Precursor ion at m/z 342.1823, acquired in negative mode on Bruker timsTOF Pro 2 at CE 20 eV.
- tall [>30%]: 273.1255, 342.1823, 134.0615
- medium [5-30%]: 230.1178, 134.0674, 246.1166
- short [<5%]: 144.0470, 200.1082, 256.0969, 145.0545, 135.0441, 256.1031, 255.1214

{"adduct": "[M-H]-", "formula": "C19H25N3O3", "fragments": "230.1178 C14H16NO2-, 200.1082 C13H14NO-, 144.0470 C9H6NO-, 134.0615 C8H8NO-", "smiles": "Cc1ccccc1C(=O)NC(c1nc(C(C)C)no1)C1CCOCC1"}
